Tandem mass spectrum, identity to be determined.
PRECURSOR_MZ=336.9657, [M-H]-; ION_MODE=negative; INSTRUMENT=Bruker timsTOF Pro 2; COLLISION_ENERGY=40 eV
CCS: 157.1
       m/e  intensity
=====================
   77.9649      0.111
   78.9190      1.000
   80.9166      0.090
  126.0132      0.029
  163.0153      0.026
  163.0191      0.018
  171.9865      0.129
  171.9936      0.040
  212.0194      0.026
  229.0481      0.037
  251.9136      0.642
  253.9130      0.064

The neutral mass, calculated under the [M-H]- assumption, is 336.9657 + 1.0073 = 337.9730 Da.
Elemental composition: C10H12BrFN2O3S, -1.9 ppm, RDBE 5.
Candidate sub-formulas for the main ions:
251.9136 C6H4BrFNO2S-, loss of C4H7NO
78.9190 Br-, loss of C10H11FN2O3S; bromide
77.9649 NO2S-, loss of C10H11BrFNO
Identified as CC(C)(NS(=O)(=O)c1ccc(F)cc1Br)C(N)=O (molecular formula C10H12BrFN2O3S).
